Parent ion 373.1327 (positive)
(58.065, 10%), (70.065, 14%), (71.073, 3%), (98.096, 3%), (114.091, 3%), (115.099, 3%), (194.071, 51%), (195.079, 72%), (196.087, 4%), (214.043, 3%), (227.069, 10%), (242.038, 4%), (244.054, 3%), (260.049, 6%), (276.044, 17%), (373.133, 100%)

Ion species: [M+H]+. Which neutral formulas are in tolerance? C10H21F5N4O3S (-0.1 ppm), C18H20N4O3S (-0.5 ppm), C13H27Cl2N4O2P (+1.5 ppm), C14H23ClF2N2O5 (-2.5 ppm), C17H24O7S (+3.1 ppm); 54 CHNOPSFCl formulas within 5 ppm. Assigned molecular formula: C18H20N4O3S. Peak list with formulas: 260.049 C12H10N3O2S+, 196.087 C12H10N3+, 194.071 C12H8N3+, 70.065 C4H8N+, 58.065 C3H8N+. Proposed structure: c1ccn2cc(-c3cccc(S(=O)(=O)N4CC(C)OC(C)C4)c3)nc2n1. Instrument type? Orbitrap ID-X. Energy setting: merged NCE 20/45/60.
